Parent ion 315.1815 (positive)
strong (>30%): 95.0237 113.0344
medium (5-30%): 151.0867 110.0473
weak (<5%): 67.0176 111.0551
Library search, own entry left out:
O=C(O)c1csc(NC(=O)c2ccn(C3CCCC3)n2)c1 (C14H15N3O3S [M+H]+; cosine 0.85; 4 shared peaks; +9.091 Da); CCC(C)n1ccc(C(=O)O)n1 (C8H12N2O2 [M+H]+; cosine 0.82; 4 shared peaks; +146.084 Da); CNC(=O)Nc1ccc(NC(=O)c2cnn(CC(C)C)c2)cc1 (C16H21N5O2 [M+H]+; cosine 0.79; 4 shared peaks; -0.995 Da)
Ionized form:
[M+H]+
Formulas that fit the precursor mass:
C17H22N4O2 (-0.2 ppm), C9H24ClFN8O (-1.1 ppm), C10H19FN10O (+4.7 ppm); 16 CHNOPSFCl formulas within 5 ppm
Formula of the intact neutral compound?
C17H22N4O2
Top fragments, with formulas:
151.0867 C8H11N2O+, 110.0473 C5H6N2O+, 95.0237 C4H3N2O+
What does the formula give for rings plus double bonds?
9
Substructures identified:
amide; pyridine; pyrazole
Compound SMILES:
CCC(CC)n1nccc1C(=O)N1CC(C)Oc2ncccc21
Instrument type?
Orbitrap ID-X
Collision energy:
60% (normalized)
